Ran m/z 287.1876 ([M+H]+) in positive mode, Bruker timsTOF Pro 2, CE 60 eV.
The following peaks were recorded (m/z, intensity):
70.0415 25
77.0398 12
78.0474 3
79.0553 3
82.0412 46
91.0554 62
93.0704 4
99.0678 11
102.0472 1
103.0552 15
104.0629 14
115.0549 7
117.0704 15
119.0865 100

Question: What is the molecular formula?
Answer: C16H22N4O
Question: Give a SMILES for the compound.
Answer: Cc1ccc(C)c(CC(=O)NCc2nncn2C(C)C)c1
